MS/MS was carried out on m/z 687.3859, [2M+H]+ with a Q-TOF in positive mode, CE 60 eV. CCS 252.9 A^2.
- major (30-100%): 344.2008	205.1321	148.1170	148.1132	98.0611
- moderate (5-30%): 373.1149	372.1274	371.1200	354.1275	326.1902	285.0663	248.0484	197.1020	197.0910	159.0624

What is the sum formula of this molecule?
C19H25N3O3
Label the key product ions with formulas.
205.1321 C12H17N2O+, 197.0910 C9H13N2O3+, 148.1132 C10H14N+, 98.0611 C5H8NO+
Top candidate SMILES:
C(=O)(CC1CCCC(=O)N1)NCC(=O)N1CCCCc2ccccc21
